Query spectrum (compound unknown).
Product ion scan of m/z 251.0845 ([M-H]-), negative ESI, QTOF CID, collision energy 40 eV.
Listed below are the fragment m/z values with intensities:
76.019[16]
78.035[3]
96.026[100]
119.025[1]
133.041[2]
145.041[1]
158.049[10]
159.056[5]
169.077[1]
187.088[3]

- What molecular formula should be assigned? C12H13FN2O3
- Structural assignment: O=C(NC1(C(=O)O)CCCC1)c1ccncc1F
